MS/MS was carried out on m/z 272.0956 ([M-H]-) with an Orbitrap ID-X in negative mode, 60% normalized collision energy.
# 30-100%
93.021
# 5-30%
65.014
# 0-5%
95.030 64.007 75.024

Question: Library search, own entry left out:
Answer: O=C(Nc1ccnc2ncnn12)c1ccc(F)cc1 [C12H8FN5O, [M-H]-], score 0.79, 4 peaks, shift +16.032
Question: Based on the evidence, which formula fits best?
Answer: C13H12FN5O
Question: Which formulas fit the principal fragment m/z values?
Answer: 93.021 C3HN4-, 65.014 C3HN2-
Question: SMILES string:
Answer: CN(Cc1ccccc1F)C(=O)Cn1cnc(C#N)n1
